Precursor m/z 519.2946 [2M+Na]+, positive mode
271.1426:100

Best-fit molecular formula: C14H20N2O2
Annotate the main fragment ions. 271.1426 C14H20N2NaO2+
Canonical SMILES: Cc1ccc(C(=O)N2C3CCC2CC(O)C3)n1C
Instrument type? Bruker timsTOF Pro 2
Energy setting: 40 eV
Collision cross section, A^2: 231.8
